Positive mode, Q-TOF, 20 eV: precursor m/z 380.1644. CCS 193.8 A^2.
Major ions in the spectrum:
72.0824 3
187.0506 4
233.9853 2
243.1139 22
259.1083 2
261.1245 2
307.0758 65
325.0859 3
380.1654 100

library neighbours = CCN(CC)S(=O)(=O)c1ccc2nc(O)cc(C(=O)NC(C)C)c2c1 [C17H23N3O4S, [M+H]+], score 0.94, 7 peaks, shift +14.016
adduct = [M+H]+
neutral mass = 379.1566
formula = C18H25N3O4S
smiles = CCN(CC)S(=O)(=O)c1ccc2nc(O)cc(C(=O)NCC(C)C)c2c1
